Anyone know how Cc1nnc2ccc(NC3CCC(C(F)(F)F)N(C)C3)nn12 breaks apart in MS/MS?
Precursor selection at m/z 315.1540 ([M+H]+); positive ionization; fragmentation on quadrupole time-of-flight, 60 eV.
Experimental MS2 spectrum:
166.084:100 | 164.069:5 | 152.067:11 | 151.062:6 | 150.078:9 | 138.053:40 | 135.067:12 | 126.071:4 | 116.088:3 | 112.038:12 | 110.021:5 | 97.088:20 | 96.081:26 | 82.066:26 | 80.050:4 | 68.050:3
CCS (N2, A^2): 172.5
